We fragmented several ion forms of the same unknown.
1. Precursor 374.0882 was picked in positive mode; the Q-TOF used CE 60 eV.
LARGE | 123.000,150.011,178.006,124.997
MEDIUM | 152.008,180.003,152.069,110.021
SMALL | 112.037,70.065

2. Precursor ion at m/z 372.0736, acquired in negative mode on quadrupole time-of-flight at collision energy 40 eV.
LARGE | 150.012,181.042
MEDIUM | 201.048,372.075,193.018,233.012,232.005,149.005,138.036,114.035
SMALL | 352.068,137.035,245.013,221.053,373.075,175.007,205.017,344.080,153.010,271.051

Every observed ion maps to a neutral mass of 373.0809 from 374.0882 as [M+H]+, 373.0809 from 372.0736 as [M-H]-.
Question: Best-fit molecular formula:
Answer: C16H15ClF3N3O2
Question: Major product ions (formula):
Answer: from the [M-H]- precursor, 233.012 C11H6ClN2O2-; 232.005 C11H5ClN2O2-; 201.048 C8H7F2N2O2-; 138.036 C7H5FNO-; 114.035 C8H4N-
Question: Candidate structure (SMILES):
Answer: O=C(NC1CCCN(CC(F)(F)F)C1=O)c1cc2cc(Cl)ccc2[nH]1
Question: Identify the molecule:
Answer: 5-chloro-N-[2-oxo-1-(2,2,2-trifluoroethyl)piperidin-3-yl]-1H-indole-2-carboxamide
